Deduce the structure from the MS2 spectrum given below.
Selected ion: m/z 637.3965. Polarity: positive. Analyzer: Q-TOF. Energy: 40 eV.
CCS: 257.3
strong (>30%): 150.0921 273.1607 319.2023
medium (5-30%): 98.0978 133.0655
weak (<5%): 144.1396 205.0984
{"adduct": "[2M+H]+", "formula": "C18H26N2O3", "smiles": "CCOC1CC(CCNC(=O)NC2COc3ccccc3C2)C1"}
